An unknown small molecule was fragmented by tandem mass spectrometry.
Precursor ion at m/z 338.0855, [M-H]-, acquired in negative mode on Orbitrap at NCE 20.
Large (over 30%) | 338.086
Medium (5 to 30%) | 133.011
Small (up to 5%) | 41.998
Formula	C19H17NO3S
Smiles	CCCOC(=O)c1ccc(NC(=O)c2csc3ccccc23)cc1
